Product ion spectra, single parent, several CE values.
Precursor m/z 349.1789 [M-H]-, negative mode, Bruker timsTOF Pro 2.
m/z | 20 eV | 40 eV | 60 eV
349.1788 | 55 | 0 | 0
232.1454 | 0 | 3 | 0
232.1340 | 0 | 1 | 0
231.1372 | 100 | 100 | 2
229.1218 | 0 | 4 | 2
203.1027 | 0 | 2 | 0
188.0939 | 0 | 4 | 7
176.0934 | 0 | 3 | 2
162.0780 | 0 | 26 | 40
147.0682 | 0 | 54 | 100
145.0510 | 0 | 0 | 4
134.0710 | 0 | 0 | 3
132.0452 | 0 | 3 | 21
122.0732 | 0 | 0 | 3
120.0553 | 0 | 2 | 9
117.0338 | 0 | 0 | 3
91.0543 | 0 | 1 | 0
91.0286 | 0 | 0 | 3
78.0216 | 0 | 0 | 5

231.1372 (C11H15N6-) rules the low-energy spectrum, and 147.0682 (C7H7N4-) rules the high-energy one.
1. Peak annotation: 231.1372 C11H15N6-, 162.0780 C7H8N5-, 147.0682 C7H7N4-, 132.0452 C8H6NO-
2. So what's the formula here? C19H22N6O
3. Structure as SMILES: CCc1nnc2ccc(NC3CCN(C(=O)Cc4ccccc4)C3)nn12
4. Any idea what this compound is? 1-[3-({3-ethyl-[1,2,4]triazolo[4,3-b]pyridazin-6-yl}amino)pyrrolidin-1-yl]-2-phenylethan-1-one
